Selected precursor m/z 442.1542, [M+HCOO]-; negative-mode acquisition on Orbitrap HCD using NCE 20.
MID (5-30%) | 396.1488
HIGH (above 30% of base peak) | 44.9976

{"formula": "C22H24ClN3O2", "groups": "amide; lactam; aniline nitrogen; benzene ring; piperidine; aryl chloride", "name": "N-[2-(4-CHLOROPHENYL)ETHYL]-5-METHYL-6-OXO-5H,6H,6AH,7H,8H,9H,10H-PYRIDO[1,2-A]QUINOXALINE-3-CARBOXAMIDE", "smiles": "CN1C(=O)C2CCCCN2c2ccc(C(=O)NCCc3ccc(Cl)cc3)cc21"}
